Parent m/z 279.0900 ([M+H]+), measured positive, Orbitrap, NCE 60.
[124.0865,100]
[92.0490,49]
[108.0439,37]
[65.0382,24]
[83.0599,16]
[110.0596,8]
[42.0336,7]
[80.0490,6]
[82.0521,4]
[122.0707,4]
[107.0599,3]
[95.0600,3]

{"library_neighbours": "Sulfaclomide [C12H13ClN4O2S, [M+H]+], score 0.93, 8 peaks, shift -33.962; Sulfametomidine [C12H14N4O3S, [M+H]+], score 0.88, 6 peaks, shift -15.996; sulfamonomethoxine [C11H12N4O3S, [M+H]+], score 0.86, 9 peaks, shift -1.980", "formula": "C12H14N4O2S", "class": "Benzenoids > Benzene and substituted derivatives > Benzenesulfonamides", "smiles": "Cc1cc(NS(=O)(=O)c2ccc(N)cc2)nc(C)n1", "name": "Sulfisomidine"}
